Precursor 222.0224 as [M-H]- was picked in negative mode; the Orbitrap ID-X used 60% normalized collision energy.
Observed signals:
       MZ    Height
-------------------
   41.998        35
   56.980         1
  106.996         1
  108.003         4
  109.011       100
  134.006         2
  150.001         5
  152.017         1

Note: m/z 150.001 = C7H4NOS-. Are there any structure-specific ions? 41.998 = cyanate. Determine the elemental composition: C10H9NO3S. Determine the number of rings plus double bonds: 7. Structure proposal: CC(C(=O)O)n1sc2ccccc2c1=O.
